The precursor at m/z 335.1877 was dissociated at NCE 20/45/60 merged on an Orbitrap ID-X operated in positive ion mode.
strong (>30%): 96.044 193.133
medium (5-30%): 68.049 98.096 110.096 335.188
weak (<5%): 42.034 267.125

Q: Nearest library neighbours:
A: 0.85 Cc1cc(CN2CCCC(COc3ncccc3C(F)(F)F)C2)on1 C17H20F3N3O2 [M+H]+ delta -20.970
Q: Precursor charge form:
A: [M+H]+
Q: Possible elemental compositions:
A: C17H23FN4O2 (-0.2 ppm), C8H25F2N8O2P (-0.6 ppm), C17H31FOS2 (+1.2 ppm), C18H27N2O2P (-1.8 ppm), C12H23F5N4O (+3.7 ppm); 17 CHNOPSFCl formulas within 5 ppm
Q: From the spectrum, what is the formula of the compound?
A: C17H23FN4O2
Q: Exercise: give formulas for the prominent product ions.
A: 193.133 C11H17N2O+; 96.044 C5H6NO+; 68.049 C4H6N+
Q: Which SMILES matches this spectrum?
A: Cc1cc(CN2CCC(COc3nc(C)nc(C)c3F)CC2)on1
